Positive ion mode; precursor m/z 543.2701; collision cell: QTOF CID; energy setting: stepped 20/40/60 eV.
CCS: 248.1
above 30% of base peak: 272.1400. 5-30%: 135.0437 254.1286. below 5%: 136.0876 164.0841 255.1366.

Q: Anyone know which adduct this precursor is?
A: [2M+H]+
Q: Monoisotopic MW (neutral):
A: 271.1321
Q: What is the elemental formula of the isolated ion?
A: C30H35N6O4+
Q: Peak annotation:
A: 272.1400 C15H18N3O2+, 254.1286 C15H16N3O+, 135.0437 C8H7O2+
Q: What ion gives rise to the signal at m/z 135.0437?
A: C8H7O2+
Q: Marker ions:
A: 135.0437 = methylenedioxybenzyl or methoxybenzoyl
Q: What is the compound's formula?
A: C15H17N3O2
Q: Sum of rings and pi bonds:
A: 9
Q: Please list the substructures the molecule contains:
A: amide, methoxy, benzene ring, pyrazole
Q: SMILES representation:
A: COc1ccc(C(=O)Nc2[nH]nc(C3CC3)c2C)cc1
